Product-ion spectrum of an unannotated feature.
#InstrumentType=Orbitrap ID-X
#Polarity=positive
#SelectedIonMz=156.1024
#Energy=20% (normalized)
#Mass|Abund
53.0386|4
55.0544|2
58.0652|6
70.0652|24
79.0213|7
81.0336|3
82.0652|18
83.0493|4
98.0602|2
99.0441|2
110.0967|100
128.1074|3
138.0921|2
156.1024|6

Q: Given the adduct [M+H]+, what is the neutral mass? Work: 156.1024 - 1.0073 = 155.0951 Da.
No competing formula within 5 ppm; C8H13NO2 fits at +3.2 ppm with RDBE 3.
Fragments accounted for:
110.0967 C7H12N+, loss of formic acid (or H2O + CO) (CH2O2)
83.0493 C5H7O+, loss of C3H7NO
82.0652 C5H8N+, loss of C3H6O2
70.0652 C4H8N+, loss of C4H6O2
58.0652 C3H8N+, loss of C5H6O2
Assign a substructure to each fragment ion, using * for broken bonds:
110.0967 *C1(NC2CC2)CCC1
83.0493 *C(=O)C1(*)CCC1
70.0652 *NC1(*)CCC1
58.0652 *NC1CC1
Confirmed: C1CC(NC2CC2)(C(=O)O)C1 (C8H13NO2).
